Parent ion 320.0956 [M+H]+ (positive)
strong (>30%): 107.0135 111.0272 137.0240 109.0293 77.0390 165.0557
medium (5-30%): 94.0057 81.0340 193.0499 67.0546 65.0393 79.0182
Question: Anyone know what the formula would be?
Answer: C16H17NO4S
Question: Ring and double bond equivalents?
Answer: 9
Question: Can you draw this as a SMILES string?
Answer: c1(OC)cc(C(=O)NCCc2ccsc2)cc2c1OCCO2
Question: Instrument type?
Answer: Bruker timsTOF Pro 2
Question: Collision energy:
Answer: 60 eV
Question: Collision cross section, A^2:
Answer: 173.7
